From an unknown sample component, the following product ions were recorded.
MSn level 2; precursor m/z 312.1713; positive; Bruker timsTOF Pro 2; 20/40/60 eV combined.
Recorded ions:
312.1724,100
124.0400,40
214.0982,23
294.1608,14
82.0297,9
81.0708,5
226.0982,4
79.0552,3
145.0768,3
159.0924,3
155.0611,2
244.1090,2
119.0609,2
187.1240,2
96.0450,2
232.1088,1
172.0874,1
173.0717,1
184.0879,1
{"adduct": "[M+H]+", "precursor_ion": "C18H22N3O2+", "fragments": "294.1608 C18H20N3O+, 214.0982 C12H12N3O+, 124.0400 C6H6NO2+, 82.0297 C4H4NO+, 81.0708 C6H9+", "neutral_losses": "H2O (water) to 294.1608", "formula": "C18H21N3O2", "rdbe": "10", "groups": "amide, aniline nitrogen, benzene ring, piperidine, pyrrolidine", "smiles": "Cc1nc(C(=O)Nc2ccccc2N2CC3CCC2C3)c(C)o1"}
